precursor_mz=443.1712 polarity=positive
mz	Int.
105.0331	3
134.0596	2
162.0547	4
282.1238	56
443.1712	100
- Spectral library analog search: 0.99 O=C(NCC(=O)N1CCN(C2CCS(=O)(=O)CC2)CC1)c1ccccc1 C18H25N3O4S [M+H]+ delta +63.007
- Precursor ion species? [M+H]+
- Based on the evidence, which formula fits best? C25H22N4O4
- Diagnostic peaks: 105.0331 = benzoyl
- Top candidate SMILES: COc1ccc(-n2c(C)nc3ccc(NC(=O)CNC(=O)c4ccccc4)cc3c2=O)cc1
- MS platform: Orbitrap ID-X
- Collision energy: NCE 20
